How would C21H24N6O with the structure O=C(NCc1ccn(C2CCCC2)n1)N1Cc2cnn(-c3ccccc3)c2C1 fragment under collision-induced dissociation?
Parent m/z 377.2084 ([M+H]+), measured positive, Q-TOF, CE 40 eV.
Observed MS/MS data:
MAJOR (>30%):
81.045; 149.108
MODERATE (5-30%):
83.061; 157.077; 159.092; 169.077; 186.103; 212.082
MINOR (<5%):
124.051
Ion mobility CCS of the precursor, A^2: 199.4
